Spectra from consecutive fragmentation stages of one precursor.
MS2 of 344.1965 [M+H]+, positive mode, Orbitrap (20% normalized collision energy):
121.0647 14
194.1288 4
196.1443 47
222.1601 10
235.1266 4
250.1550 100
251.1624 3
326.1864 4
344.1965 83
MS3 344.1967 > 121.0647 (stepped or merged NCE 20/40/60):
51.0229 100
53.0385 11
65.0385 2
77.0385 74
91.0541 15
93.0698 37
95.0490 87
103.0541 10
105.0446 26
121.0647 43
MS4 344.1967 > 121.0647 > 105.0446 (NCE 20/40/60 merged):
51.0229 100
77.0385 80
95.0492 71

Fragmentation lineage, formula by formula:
C19H26N3O3+ -(C11H17N3O2)-> C8H9O+
Q: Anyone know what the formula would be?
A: C19H25N3O3
Q: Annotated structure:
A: CC(Oc1ccccc1)C(=O)N1CCC(c2nnc(C(C)C)o2)CC1
